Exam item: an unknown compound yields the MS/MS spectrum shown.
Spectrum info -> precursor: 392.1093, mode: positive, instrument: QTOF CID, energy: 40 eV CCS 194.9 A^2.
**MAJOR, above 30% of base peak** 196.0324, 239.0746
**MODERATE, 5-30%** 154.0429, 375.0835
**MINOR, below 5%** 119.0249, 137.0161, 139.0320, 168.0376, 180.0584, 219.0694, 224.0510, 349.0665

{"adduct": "[M+H]+", "formula": "C18H16ClF2N5O", "smiles": "FC(F)c1nnc2ccc(C(=O)N3CCNC(c4ccccc4Cl)C3)cn12"}
